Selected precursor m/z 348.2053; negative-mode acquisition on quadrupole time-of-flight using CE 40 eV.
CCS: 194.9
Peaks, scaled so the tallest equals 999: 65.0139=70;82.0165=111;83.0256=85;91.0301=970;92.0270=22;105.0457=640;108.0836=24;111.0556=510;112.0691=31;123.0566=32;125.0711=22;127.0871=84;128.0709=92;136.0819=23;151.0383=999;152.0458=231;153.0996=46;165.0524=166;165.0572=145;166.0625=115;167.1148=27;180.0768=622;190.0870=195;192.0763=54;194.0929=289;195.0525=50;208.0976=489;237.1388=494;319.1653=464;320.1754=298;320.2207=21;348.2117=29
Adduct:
[M-H]-
What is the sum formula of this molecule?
C17H27N5O3
Does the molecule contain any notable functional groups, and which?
amide, tertiary amine, piperazine, pyrrolidine, pyrazole
What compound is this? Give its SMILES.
CCOc1cc(C(=O)N2CCN(C(=O)C3CCCN3C)CC2C)n[nH]1
Any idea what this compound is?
(2R)-1-(5-ethoxy-1H-pyrazole-3-carbonyl)-2-methyl-4-[(2R)-1-methylpyrrolidine-2-carbonyl]piperazine
